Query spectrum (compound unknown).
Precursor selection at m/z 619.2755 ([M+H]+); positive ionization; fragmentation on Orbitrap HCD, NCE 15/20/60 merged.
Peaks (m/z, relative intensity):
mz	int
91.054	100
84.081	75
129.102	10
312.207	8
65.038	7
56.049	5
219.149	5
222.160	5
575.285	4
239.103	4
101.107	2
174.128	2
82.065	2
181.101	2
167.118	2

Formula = C33H38N4O8
Smiles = O=C(NC(CCCCNC(=O)CCC(NC(=O)OCc1ccccc1)C(=O)O)C(=O)Nc1ccccc1)OCc1ccccc1
